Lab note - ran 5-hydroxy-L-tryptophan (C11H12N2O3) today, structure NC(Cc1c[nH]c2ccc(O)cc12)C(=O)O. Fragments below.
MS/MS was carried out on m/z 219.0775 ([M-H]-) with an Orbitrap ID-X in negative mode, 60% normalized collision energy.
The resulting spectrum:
157.052 (16, C10H7NO-), 144.045 (100, C9H6NO-), 132.045 (93, C8H6NO-), 131.037 (54, C8H5NO-), 104.050 (13, C7H6N-), 74.024 (31, C2H4NO2-)
